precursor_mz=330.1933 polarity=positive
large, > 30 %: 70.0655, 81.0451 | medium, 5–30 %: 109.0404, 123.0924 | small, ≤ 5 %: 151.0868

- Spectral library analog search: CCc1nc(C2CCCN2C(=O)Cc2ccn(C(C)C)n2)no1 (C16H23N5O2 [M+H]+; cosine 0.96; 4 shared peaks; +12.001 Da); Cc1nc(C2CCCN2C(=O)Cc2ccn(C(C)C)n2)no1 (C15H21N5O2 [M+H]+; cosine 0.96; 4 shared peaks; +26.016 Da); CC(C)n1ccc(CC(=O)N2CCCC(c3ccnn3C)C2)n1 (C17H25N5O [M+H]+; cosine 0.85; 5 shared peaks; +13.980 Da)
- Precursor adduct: [M+H]+
- Formulas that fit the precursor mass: C17H23N5O2 (+2.6 ppm), C11H25F2N5O4 (-4.4 ppm), C14H27N5O2S (-7.7 ppm); 26 CHNOPSFCl formulas within 10 ppm
- Formula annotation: C17H23N5O2
- How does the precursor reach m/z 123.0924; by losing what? C10H13N3O2
- Any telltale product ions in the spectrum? 70.0655 = pyrrolinium (proline/pyrrolidine immonium)
- What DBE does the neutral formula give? 9
- Predicted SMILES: C1CCN(C(=O)Cc2ccn(C(C)C)n2)C1c1noc(C2CC2)n1
- MS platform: Bruker timsTOF Pro 2
- Collision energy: 60 eV
- CCS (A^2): 183.1
